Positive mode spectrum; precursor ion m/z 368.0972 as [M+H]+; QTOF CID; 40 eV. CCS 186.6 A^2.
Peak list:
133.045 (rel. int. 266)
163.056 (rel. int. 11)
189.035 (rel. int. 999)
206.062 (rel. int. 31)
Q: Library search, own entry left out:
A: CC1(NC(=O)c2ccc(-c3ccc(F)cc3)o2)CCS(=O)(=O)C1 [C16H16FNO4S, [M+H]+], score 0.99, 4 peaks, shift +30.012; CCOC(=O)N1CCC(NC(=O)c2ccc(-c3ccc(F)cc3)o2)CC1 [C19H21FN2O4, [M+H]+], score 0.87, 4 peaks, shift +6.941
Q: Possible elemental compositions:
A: C12H17Cl2F2N7 (+2.4 ppm), C17H18FNO5S (+2.6 ppm), C12H18F5NO4S (+6.1 ppm), C18H17N5S2 (-7.1 ppm); 120 CHNOPSFCl formulas within 10 ppm
Q: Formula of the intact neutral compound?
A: C17H18FNO5S
Q: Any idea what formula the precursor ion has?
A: C17H19FNO5S+
Q: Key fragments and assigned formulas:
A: 206.062 C11H9FNO2+, 189.035 C11H6FO2+, 133.045 C9H6F+
Q: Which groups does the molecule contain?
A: amide; sulfone; alcohol; benzene ring; furan; aryl fluoride
Q: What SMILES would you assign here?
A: O=C(NCC1(O)CCS(=O)(=O)CC1)c1ccc(-c2ccccc2F)o1
